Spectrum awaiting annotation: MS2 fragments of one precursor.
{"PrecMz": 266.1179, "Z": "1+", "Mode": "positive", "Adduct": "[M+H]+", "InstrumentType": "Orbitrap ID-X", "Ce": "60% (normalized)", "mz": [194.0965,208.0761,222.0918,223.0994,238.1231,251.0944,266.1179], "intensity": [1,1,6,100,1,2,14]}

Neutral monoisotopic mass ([M+H]+): 266.1179 - 1.0073 = 265.1106 Da
With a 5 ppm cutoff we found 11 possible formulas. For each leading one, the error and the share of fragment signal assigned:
C9H17ClFN5O +0.2 ppm, 99%
C8H17FN5O2P +0.9 ppm, 100%
C17H15NO2 +1.3 ppm, 100%
C12H16ClN5 +4.5 ppm, 96%
Tie-break: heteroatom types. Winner C17H15NO2 (+1.3 ppm, RDBE 11); runner-up C8H17FN5O2P needs more element kinds.
Interpreting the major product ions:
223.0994 C15H13NO+, loss of C2H3O
222.0918 C15H12NO+, loss of C2H4O
Fragmentation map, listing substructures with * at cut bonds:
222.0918 *c1ccc2c(-c3ccc(O)c(*)c3)ccnc2c1
Hence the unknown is COc1ccc2c(-c3ccc(O)c(C)c3)ccnc2c1, corresponding to C17H15NO2.
